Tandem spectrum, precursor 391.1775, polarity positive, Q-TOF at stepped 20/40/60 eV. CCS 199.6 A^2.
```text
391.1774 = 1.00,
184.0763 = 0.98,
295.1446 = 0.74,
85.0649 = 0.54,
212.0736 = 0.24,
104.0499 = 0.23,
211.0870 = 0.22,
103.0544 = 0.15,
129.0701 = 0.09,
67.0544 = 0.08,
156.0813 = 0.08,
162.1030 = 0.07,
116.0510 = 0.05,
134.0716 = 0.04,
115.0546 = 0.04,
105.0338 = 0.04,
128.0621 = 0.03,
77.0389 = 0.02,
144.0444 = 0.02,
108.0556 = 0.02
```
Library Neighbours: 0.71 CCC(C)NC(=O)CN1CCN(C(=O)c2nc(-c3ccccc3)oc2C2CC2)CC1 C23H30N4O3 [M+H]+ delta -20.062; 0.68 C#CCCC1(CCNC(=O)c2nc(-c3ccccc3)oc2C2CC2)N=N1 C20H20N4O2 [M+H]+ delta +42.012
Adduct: [M+H]+
Neutral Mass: 390.1692
Candidate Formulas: C22H22N4O3 (+2.6 ppm), C15H31FO8S (-5.5 ppm), C19H28F2O4S (+6.6 ppm), C16H26F4O6 (+9.4 ppm); 108 CHNOPSFCl formulas within 10 ppm
Formula: C22H22N4O3
Groups: amide, benzene ring
Smiles: O=C(c1nc(-c2ccccc2)oc1C1CC1)N(CC1CCCO1)c1ccnnc1
